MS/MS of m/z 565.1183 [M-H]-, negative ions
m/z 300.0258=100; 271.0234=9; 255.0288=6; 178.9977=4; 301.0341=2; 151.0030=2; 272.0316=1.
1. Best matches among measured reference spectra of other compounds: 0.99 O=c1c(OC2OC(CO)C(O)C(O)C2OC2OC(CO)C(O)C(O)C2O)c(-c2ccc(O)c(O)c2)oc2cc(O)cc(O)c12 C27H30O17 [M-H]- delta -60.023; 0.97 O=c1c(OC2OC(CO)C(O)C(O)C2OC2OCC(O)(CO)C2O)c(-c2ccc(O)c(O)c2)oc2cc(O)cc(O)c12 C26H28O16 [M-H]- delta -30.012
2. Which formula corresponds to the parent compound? C25H26O15
3. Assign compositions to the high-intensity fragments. 300.0258 C15H8O7-, 271.0234 C14H7O6-, 255.0288 C14H7O5-
4. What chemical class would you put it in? Flavonoids / Flavonoid glycosides
5. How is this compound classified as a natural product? Shikimates and Phenylpropanoids; Flavonoids
6. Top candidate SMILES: O=c1c(OC2OC(CO)C(O)C2OC2OCC(O)C(O)C2O)c(-c2ccc(O)c(O)c2)oc2cc(O)cc(O)c12
7. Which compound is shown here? Quercetin 3-xylosyl-(1->2)-alpha-L-arabinofuranoside
8. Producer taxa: Persoonia gunnii, Cenarrhenes nitida, Bellendena montana, among others
9. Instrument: Orbitrap ID-X
10. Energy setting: NCE 45
